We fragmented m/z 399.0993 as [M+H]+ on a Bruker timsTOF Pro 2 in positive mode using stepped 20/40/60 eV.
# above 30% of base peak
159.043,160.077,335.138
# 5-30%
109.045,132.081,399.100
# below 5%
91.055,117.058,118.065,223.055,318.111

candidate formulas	C18H17F3N2O3S (+2.1 ppm), C12H18F3N6O2PS (+4.7 ppm), C20H24ClFOS2 (-5.2 ppm), C18H14F4N2O4 (+7.7 ppm); 216 CHNOPSFCl formulas within 10 ppm
formula	C18H17F3N2O3S
fragments	159.043 C8H6F3+; 117.058 C8H7N+; 91.055 C7H7+
diagnostic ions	91.055 = benzyl/tropylium
groups	lactam; sulfonamide; benzene ring; trifluoromethyl
smiles	C(c1ccccc1C(F)(F)F)S(=O)(=O)NCCN1C(=O)Cc2ccccc21
